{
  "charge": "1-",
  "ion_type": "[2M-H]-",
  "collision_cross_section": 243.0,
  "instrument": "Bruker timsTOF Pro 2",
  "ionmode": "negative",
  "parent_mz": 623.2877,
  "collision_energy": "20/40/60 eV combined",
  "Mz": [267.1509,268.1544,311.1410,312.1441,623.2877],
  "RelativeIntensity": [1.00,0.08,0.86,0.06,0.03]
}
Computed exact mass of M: 312.1474
Write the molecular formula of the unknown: C18H20N2O3
Formula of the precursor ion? C36H39N4O6-
Identify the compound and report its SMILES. c1[nH]c2ccccc2c1C1CCN(C(=O)C2(C(=O)O)CC2)CC1
Q: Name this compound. 1-[4-(1H-indol-3-yl)piperidine-1-carbonyl]cyclopropane-1-carboxylic acid
